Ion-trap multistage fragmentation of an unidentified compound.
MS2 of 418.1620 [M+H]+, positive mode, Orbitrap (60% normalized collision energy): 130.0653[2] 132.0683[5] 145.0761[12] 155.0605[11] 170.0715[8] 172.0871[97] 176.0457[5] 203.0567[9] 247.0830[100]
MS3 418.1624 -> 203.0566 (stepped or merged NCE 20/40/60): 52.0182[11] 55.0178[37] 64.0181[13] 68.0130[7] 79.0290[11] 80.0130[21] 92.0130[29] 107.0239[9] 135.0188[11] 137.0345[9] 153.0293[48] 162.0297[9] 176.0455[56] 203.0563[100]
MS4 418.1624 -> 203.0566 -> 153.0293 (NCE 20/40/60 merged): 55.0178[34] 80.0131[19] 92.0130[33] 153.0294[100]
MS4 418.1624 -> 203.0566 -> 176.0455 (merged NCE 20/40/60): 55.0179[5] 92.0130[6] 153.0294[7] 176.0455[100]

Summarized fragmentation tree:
C21H20N7O3+ -(C12H13N3O)-> C9H7N4O2+ -(CHN)-> C8H6N3O2+
Top-ranked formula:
C21H19N7O3
What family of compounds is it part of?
Bipyridines and oligopyridines
Assigned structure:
c1cc(C(=O)Nc2cnc3nc(N4CCOCC4)oc3c2)nc(-c2ccc(N)nc2)c1
